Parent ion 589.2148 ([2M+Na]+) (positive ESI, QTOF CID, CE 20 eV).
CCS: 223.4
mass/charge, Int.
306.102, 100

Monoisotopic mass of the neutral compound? 283.1121
Neutral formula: C16H14FN3O
Which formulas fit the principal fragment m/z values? 306.102 C16H14FN3NaO+
